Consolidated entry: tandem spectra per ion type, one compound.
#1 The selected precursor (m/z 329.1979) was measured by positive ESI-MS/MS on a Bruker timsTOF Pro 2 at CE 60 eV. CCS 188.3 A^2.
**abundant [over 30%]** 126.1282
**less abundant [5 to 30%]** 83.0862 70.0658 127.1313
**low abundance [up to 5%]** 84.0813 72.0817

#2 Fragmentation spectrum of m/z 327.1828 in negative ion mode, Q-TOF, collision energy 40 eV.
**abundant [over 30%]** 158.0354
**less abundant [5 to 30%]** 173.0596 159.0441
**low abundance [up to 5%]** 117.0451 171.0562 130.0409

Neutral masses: 328.1906 from 329.1979 as [M+H]+; 328.1901 from 327.1828 as [M-H]-.
Q: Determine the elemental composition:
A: C18H24N4O2
Q: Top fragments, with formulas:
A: from the [M-H]- precursor, 158.0354 C8H4N3O-
Q: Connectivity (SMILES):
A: CC(=O)Nc1ccc(-c2noc(C(C)N3C(C)CCC3C)n2)cc1
Q: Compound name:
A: N-(4-{5-[1-(2,5-dimethylpyrrolidin-1-yl)ethyl]-1,2,4-oxadiazol-3-yl}phenyl)acetamide
